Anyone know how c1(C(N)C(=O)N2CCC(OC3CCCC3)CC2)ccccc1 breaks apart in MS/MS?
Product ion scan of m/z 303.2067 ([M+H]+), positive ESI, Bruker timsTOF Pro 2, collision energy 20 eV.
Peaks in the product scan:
84.0806 2
106.0654 12
168.1383 3
170.1541 10
190.1230 4
258.1859 100
286.1804 7
303.2074 19
CCS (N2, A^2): 178.0
